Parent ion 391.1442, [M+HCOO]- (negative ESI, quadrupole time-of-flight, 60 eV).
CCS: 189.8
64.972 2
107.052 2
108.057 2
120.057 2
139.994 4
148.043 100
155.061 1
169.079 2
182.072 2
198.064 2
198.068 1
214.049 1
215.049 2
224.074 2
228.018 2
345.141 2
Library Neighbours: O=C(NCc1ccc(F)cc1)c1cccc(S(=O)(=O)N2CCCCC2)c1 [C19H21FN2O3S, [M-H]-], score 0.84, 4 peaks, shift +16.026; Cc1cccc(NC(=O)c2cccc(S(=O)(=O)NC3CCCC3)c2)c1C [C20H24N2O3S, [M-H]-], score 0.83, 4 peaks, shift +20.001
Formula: C17H22N4O2S
Groups: sulfonamide, benzene ring, piperidine
Smiles: Cc1cncc(NCc2cccc(S(=O)(=O)N3CCCCC3)c2)n1
